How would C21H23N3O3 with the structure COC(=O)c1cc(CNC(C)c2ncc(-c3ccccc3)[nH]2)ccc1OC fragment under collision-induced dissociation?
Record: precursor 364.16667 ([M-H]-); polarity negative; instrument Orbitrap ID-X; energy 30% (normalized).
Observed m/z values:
strong (>30%): 157.07594 [C10H9N2-] 169.07591 [C11H9N2-] 171.09152 [C11H11N2-] 178.04958 [C9H8NO3-] 184.08667 [C11H10N3-] 194.08087 [C10H12NO3-] 364.16452 [C21H22N3O3-]
medium (5-30%): 132.08099 [C9H10N-] 143.06035 [C9H7N2-] 162.09090 [C10H12NO-] 170.08377
weak (<5%): 130.06526 144.08099 [C10H10N-] 160.07590 [C10H10NO-]
